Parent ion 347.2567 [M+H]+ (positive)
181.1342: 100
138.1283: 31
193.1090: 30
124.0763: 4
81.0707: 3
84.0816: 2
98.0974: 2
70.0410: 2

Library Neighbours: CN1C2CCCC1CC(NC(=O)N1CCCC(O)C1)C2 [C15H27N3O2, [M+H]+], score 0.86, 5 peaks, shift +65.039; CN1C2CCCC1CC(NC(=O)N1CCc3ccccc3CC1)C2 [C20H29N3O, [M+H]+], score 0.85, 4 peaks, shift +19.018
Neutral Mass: 346.2481
Candidate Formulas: C15H31FN6O2 (+0.5 ppm), C18H30N6O (+3.8 ppm), C13H30F4N6 (+7.6 ppm); 15 CHNOPSFCl formulas within 10 ppm
Formula: C18H30N6O
Precursor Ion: C18H31N6O+
Fragments: 193.1090 C9H13N4O+, 181.1342 C10H17N2O+, 138.1283 C9H16N+, 124.0763 C7H10NO+, 81.0707 C6H9+
Diagnostic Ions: 84.0816 = tetrahydropyridinium (piperidine type)
Smiles: O=C(NC1CC(N2CCCCC2)C1)N1CCC(Cn2cncn2)CC1
Name: N-[3-(piperidin-1-yl)cyclobutyl]-4-[(1H-1,2,4-triazol-1-yl)methyl]piperidine-1-carboxamide
Instrument: Bruker timsTOF Pro 2
Collision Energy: 40 eV
